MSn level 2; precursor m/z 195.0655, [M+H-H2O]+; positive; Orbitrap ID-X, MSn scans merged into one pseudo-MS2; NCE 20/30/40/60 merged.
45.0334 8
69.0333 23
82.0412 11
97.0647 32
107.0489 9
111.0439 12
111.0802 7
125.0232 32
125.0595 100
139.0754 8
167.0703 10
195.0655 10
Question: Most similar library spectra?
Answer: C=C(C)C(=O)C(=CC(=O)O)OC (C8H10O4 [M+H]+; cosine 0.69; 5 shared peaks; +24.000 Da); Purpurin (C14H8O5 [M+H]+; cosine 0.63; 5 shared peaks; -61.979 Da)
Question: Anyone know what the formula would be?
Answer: C10H12O5
Question: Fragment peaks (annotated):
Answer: 125.0595 C7H9O2+; 125.0232 C6H5O3+; 97.0647 C6H9O+
Question: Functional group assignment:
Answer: carboxylic acid; methoxy
Question: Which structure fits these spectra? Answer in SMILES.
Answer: COc1cc(C(C)CC(=O)O)oc(=O)c1
Question: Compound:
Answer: 3-(4-methoxy-6-oxopyran-2-yl)butanoic acid
